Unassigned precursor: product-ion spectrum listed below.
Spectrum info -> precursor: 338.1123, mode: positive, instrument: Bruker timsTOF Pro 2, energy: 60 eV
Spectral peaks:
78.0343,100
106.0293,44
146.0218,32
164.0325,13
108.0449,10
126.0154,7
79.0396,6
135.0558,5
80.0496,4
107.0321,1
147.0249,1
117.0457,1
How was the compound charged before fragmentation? [M+H]+
Exact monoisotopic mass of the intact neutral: 337.1038
Report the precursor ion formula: C16H15F3N3O2+
Key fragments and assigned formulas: 146.0218 C6H3F3N+, 106.0293 C6H4NO+, 78.0343 C5H4N+
Formula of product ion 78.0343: C5H4N+
How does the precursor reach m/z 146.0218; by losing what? C10H12N2O2
Which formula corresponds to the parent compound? C16H14F3N3O2
What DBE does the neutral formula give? 10
What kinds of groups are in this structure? amide, pyridine, pyrrolidine, trifluoromethyl
Candidate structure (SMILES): O=C(c1cccnc1)N1CCC(Oc2ccc(C(F)(F)F)cn2)C1
Name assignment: 2-{[1-(pyridine-3-carbonyl)pyrrolidin-3-yl]oxy}-5-(trifluoromethyl)pyridine
